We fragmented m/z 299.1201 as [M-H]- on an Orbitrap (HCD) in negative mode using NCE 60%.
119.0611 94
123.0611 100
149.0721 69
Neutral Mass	300.1274
Formula	C17H17FN2O2
Groups	amide; benzene ring; pyridine; aryl fluoride
Smiles	CC(C(=O)Nc1cnc2c(c1)COCC2)c1cccc(F)c1
